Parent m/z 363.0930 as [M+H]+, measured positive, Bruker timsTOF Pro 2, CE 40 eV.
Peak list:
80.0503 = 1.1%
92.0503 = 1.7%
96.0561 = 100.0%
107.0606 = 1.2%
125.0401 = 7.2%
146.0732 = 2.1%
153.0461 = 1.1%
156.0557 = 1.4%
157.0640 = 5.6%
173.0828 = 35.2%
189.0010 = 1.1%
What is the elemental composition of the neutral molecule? C16H15FN4O3S
Name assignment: 4-fluoro-3-methoxy-N-{1-[(pyridin-2-yl)methyl]-1H-pyrazol-5-yl}benzene-1-sulfonamide
Propose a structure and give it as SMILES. COc1cc(S(=O)(=O)Nc2ccnn2Cc2ccccn2)ccc1F
